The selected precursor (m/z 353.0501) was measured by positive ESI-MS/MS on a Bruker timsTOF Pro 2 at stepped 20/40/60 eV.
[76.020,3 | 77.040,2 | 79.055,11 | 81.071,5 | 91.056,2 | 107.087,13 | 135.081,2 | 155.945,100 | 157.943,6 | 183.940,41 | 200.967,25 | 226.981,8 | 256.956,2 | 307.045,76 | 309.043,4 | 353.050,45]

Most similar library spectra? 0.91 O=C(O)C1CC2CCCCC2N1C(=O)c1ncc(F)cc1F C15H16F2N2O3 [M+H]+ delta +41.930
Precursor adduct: [M+H]+
Write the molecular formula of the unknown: C15H17BrN2O3
Formula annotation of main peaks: 307.045 C14H16BrN2O+, 200.967 C6H6BrN2O+, 183.940 C6H3BrNO+, 155.945 C5H3BrN+, 107.087 C8H11+
What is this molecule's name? 1-(5-bromopyridine-2-carbonyl)-octahydro-1H-indole-2-carboxylic acid
Structure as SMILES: O=C(O)C1CC2CCCCC2N1C(=O)c1ccc(Br)cn1
